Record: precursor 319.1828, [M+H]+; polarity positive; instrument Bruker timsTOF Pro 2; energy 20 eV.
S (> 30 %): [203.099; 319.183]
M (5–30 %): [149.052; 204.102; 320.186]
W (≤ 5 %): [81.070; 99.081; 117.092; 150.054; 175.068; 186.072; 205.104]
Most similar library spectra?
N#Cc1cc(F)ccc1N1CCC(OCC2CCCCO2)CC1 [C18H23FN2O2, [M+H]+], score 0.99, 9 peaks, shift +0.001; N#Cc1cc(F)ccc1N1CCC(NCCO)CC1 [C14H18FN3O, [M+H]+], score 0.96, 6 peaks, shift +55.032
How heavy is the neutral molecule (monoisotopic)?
318.1744
Possible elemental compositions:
C8H24F2N8OS (-2.1 ppm), C18H23FN2O2 (+3.7 ppm), C8H21F3N8O2 (+4.9 ppm), C23H23F (-9.0 ppm), C13H26N4O3S (+9.3 ppm); 27 CHNOPSFCl formulas within 10 ppm
What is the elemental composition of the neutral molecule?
C18H23FN2O2
Candidate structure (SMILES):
N#Cc1c(F)cccc1N1CCC(OCC2CCCCO2)CC1
